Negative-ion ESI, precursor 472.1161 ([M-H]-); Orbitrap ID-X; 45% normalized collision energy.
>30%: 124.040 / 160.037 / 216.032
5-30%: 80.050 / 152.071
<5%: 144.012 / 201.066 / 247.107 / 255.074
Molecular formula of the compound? C20H22F3N3O5S. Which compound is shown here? ETHYL 1-METHYL-4-[(2-{[3-(TRIFLUOROMETHYL)PHENYL]CARBAMOYL}PYRROLIDIN-1-YL)SULFONYL]-1H-PYRROLE-2-CARBOXYLATE. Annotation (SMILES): CCOC(=O)c1cc(S(=O)(=O)N2CCCC2C(=O)Nc2cccc(C(F)(F)F)c2)cn1C.
